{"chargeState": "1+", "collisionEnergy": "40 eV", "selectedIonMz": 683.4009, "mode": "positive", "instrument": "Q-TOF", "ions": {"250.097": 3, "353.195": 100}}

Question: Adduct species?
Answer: [2M+Na]+
Question: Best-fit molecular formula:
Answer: C18H26N4O2
Question: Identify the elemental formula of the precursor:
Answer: C36H52N8NaO4+
Question: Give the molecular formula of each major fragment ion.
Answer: 353.195 C18H26N4NaO2+, 250.097 C15H12N3O+
Question: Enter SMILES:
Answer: CC(C)C(CO)NC(=O)NC1CCCN(c2ccccc2C#N)C1
